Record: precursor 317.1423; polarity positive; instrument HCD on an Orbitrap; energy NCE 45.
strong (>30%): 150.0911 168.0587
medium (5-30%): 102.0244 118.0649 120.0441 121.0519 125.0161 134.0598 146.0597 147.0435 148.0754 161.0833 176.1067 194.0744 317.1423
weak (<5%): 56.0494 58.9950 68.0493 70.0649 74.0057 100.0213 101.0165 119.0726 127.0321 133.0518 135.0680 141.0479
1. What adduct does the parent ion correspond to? [M+H]+
2. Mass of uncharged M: 316.1358
3. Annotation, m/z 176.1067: C11H14NO+
4. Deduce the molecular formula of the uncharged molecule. C16H20N4OS
5. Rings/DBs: 9
6. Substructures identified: methoxy; aniline nitrogen; benzene ring; piperazine
7. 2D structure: c1cccc(N2CCN(c3nnc(C4CC4)s3)CC2)c1OC
